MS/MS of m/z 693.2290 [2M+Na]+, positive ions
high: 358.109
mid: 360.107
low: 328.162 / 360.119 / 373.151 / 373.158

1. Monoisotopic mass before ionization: 335.1191
2. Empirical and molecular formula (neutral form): C17H21NO4S
3. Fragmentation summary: 358.109 C17H21NNaO4S+
4. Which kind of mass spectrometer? Bruker timsTOF Pro 2
5. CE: 20 eV
6. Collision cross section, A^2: 258.1
